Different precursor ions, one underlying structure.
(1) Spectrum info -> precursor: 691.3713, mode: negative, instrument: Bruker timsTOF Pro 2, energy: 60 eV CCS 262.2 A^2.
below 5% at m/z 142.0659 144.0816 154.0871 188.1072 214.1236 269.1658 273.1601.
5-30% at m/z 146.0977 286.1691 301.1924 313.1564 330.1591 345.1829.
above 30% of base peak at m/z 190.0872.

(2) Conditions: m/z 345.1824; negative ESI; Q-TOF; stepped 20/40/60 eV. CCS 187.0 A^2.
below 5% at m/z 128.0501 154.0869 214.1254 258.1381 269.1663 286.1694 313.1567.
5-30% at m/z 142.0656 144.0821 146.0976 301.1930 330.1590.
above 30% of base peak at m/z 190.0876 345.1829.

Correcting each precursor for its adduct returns 346.1893 from 691.3713 as [2M-H]-, 346.1897 from 345.1824 as [M-H]-.
FORMULA	C19H26N2O4
FRAGMENTS	from the [2M-H]- precursor, 345.1829 C19H25N2O4-; 313.1564 C18H21N2O3-; 301.1924 C18H25N2O2-; 190.0872 C11H12NO2-; 146.0977 C10H12N-
SMILES	O=C(O)CC1CCN(C(=O)CC2CCN(OC)CC2)c2ccccc21
NAME	2-{1-[2-(1-methoxypiperidin-4-yl)acetyl]-1,2,3,4-tetrahydroquinolin-4-yl}acetic acid
